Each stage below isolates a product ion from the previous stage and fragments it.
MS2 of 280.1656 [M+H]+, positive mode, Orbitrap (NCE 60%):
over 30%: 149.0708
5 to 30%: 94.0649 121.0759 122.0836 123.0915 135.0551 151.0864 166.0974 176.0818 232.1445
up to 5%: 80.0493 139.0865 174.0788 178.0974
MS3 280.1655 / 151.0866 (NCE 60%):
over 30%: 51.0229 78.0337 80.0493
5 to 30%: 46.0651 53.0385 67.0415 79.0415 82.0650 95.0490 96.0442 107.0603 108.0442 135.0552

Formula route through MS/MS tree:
C14H22N3O3+, minus C6H11NO2 gives C8H11N2O+
{"formula": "C14H21N3O3", "smiles": "CN(C)c1ccc(C(=O)NCC2(O)CCOCC2)cn1"}
